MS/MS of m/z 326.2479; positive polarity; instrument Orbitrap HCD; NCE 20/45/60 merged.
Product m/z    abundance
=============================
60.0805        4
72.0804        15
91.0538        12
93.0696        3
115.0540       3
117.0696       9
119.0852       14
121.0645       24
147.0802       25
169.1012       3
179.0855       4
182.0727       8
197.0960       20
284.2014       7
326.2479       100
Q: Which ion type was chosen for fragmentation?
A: [M+H]+
Q: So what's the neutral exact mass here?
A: 325.2406
Q: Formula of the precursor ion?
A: C22H32NO+
Q: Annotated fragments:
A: 197.0960 C14H13O+; 147.0802 C10H11O+; 121.0645 C8H9O+
Q: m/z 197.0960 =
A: C14H13O+
Q: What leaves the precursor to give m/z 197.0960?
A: C8H19N
Q: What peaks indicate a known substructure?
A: 91.0538 = benzyl/tropylium
Q: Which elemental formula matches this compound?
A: C22H31NO
Q: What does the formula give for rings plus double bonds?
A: 8
Q: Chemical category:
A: Diphenylmethanes
Q: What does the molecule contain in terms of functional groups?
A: phenol; tertiary amine; benzene ring
Q: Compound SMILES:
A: Cc1ccc(O)c(C(CCN(C(C)C)C(C)C)c2ccccc2)c1
Q: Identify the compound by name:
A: tolterodine
